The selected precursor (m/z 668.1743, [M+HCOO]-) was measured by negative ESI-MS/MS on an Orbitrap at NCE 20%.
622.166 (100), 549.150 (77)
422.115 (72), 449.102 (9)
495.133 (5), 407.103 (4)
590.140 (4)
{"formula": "C29H27F2N7O5S", "precursor_ion": "C30H28F2N7O7S-", "smiles": "CONC(=O)Nc1ccc(-c2sc3c(c2CN(C)C)c(=O)n(-c2ccc(OC)nn2)c(=O)n3Cc2c(F)cccc2F)cc1", "name": "Relugolix"}
